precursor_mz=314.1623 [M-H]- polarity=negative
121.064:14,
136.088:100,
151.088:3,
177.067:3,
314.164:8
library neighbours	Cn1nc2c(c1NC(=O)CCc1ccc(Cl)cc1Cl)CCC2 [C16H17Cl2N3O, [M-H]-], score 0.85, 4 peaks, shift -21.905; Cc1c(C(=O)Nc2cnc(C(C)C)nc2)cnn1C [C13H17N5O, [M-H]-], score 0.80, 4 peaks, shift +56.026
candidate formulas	C16H21N5O2 (+0.2 ppm), C10H23F2N5O4 (-7.1 ppm), C9H26N5O5P (+7.7 ppm), C16H26FNO2S (+8.7 ppm); 23 CHNOPSFCl formulas within 10 ppm
formula	C16H21N5O2
groups	urea, pyridine
smiles	CCOc1ncccc1CNC(=O)Nc1ccc(N(C)C)nc1
instrument	Bruker timsTOF Pro 2
collision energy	20 eV
ccs	187.9
